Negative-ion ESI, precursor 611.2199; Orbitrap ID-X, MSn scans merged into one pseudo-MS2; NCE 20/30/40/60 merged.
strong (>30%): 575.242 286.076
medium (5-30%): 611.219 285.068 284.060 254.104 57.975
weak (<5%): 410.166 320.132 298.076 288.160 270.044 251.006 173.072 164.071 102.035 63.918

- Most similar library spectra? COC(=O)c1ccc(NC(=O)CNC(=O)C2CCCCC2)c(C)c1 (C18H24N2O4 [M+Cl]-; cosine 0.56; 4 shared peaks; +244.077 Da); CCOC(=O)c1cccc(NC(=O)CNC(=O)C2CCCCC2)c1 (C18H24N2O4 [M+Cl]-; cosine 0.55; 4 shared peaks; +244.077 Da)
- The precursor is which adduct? [M+Cl]-
- What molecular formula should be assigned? C30H36N6O4S
- Give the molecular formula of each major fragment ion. 575.242 C30H35N6O4S-, 254.104 C13H12N5O-
- Proposed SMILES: CCOC(=O)c1cccc(NC(=O)CCCCCCCSc2nnc(Cc3nn(C)c(=O)c4ccccc34)n2C)c1
- Molecule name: IL-15-IN-1
